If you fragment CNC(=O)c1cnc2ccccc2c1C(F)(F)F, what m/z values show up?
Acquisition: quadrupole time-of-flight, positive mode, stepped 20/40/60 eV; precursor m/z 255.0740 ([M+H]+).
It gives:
mz 255.0752 intens 100 C12H10F3N2O+ | mz 198.0534 intens 63 C10H7F3N+ | mz 148.0565 intens 26 | mz 226.0482 intens 19 C11H7F3NO+ | mz 176.0513 intens 16 | mz 129.0575 intens 16 C9H7N+ | mz 151.0362 intens 14 | mz 128.0502 intens 13.
